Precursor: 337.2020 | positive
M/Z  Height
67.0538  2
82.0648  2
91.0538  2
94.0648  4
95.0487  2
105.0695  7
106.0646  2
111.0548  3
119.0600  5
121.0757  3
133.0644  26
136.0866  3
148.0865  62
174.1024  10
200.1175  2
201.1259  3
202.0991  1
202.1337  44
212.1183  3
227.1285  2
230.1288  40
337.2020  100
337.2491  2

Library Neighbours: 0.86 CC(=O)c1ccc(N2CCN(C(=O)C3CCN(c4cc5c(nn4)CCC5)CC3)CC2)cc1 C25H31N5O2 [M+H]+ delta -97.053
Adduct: [M+H]+
Candidate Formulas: C20H32S2 (+0.5 ppm), C20H24N4O (-0.9 ppm), C12H28N6O3S (+1.1 ppm); 13 CHNOPSFCl formulas within 5 ppm
Formula: C20H24N4O
Smiles: n1nc(C2CC2)ccc1N1CCC(C(=O)Nc2cccc(C)c2)CC1
Instrument: Orbitrap ID-X
Collision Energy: merged NCE 20/45/60
